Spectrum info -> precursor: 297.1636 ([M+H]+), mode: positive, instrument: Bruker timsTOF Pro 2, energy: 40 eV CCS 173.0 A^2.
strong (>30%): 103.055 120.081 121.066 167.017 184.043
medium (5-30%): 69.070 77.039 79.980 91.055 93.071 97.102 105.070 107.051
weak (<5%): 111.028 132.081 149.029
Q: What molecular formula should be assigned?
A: C15H24N2O2S
Q: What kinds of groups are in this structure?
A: secondary amine; sulfonamide; benzene ring
Q: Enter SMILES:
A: CC(C)C(NCCc1ccc(S(N)(=O)=O)cc1)C1CC1
Q: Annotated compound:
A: 4-{2-[(1-cyclopropyl-2-methylpropyl)amino]ethyl}benzene-1-sulfonamide
